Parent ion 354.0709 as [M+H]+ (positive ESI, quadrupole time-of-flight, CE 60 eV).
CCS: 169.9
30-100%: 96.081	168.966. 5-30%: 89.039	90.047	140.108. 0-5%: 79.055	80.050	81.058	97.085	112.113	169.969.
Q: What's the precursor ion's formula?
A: C16H21BrNO3+
Q: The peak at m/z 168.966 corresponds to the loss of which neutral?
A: C9H15NO3
Q: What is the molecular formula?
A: C16H20BrNO3
Q: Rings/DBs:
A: 7
Q: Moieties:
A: carboxylic acid, amide, benzene ring, piperidine, aryl bromide
Q: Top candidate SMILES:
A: O=C(O)CCC1CCCN(C(=O)Cc2cccc(Br)c2)C1
